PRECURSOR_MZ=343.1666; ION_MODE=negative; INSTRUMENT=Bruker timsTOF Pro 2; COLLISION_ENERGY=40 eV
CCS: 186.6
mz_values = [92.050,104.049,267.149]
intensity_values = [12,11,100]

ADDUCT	[M+HCOO]-
FORMULA	C18H22N2O2
FRAGMENTS	267.149 C17H19N2O-, 104.049 C7H6N-, 92.050 C6H6N-
GROUPS	amide, alcohol, aniline nitrogen, benzene ring
SMILES	CC(C)Nc1cccc(C(=O)NC(CO)c2ccccc2)c1
NAME	N-(2-hydroxy-1-phenylethyl)-3-[(propan-2-yl)amino]benzamide
